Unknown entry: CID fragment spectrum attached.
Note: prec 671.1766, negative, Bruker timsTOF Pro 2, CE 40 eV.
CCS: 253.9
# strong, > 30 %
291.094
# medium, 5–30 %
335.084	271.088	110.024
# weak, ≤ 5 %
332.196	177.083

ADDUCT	[2M-H]-
FORMULA	C16H14F2N2O4
SMILES	N(C(=O)c1ccc(C(=O)O)o1)C1CCN(c2c(F)cccc2F)C1
